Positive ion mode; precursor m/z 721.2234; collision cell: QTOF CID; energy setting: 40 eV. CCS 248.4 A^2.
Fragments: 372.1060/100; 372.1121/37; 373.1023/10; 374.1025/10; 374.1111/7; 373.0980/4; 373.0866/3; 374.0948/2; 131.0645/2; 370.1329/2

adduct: [2M+Na]+
neutral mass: 349.1159
formula: C15H21F2NO4S
smiles: COCC1CN(S(=O)(=O)Cc2c(F)cccc2F)CC(C)(C)O1
